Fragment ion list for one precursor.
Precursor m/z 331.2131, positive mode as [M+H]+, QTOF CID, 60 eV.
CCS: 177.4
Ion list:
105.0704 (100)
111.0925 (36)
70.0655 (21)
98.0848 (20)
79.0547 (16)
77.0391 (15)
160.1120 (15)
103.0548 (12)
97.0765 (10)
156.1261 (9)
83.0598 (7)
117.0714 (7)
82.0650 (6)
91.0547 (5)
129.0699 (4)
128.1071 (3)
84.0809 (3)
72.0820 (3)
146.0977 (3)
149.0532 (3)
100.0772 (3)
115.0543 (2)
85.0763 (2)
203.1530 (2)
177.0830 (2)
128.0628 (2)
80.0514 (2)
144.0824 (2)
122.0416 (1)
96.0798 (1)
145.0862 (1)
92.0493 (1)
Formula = C18H26N4O2
Groups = amide, lactam, tertiary amine, benzene ring, piperazine
Smiles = O=C1CN(C(=O)CN2CCN(CCc3ccccc3)CC2)CCN1
